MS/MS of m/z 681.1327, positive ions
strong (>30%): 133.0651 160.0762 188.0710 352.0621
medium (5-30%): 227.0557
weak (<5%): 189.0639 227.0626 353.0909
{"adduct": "[2M+Na]+", "formula": "C17H15NO4S", "fragments": "352.0621 C17H15NNaO4S+, 188.0710 C11H10NO2+", "groups": "sulfone; methoxy; benzene ring", "name": "4-[(benzenesulfonyl)methyl]-2-(4-methoxyphenyl)-1,3-oxazole", "smiles": "c1cccc(S(=O)(=O)Cc2coc(-c3ccc(OC)cc3)n2)c1", "instrument": "Bruker timsTOF Pro 2", "collision_energy": "60 eV", "ccs": "243.4"}
